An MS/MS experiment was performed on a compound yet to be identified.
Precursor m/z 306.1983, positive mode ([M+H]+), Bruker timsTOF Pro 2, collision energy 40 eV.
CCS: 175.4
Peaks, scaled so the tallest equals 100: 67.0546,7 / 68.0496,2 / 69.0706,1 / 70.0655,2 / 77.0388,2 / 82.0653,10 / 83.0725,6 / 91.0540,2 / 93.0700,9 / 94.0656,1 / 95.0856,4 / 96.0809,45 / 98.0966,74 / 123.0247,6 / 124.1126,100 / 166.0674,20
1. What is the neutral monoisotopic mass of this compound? 305.1903
2. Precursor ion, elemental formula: C17H25FN3O+
3. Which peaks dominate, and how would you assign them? 166.0674 C9H9FNO+, 124.1126 C8H14N+, 98.0966 C6H12N+, 96.0809 C6H10N+, 82.0653 C5H8N+
4. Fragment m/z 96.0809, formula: C6H10N+
5. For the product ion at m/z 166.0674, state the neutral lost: C8H16N2
6. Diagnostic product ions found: 70.0655 = pyrrolinium (proline/pyrrolidine immonium)
7. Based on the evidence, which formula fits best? C17H24FN3O
8. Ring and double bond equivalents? 7
9. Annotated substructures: amide; secondary amine; tertiary amine; benzene ring; piperidine; pyrrolidine; aryl fluoride
10. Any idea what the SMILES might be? CN1C2CCC1CC(NCCNC(=O)c1ccccc1F)C2
